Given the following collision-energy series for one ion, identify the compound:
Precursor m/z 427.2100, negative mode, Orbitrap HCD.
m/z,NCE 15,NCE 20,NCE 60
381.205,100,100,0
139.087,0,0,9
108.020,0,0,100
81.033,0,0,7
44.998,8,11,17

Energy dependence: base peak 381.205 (C20H25N6O2-) at low CE -> 108.020 (C4H2N3O-) at high CE.
adduct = [M+HCOO]-
formula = C20H26N6O2
smiles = O=C(Nc1cnn(Cc2ccncc2)c1)C1CCCN(C(=O)N2CCCC2)C1
